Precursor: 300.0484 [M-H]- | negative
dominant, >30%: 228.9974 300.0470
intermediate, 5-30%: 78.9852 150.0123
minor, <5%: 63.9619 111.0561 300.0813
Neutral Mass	301.0555
Candidate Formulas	C11H15N3O3S2 (+0.6 ppm), C8H11ClF3N5O2 (+1.1 ppm), C11H13ClFN5S (-2.5 ppm), C8H16FN3O4S2 (-3.2 ppm); 24 CHNOPSFCl formulas within 5 ppm
Formula	C11H15N3O3S2
Groups	sulfonamide, thiophene
Smiles	Cc1sc(-c2nnc(C(C)C)o2)cc1NS(C)(=O)=O
Name	N-{2-METHYL-5-[5-(PROPAN-2-YL)-1,3,4-OXADIAZOL-2-YL]THIOPHEN-3-YL}METHANESULFONAMIDE
Instrument	Orbitrap ID-X
Collision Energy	NCE 20%
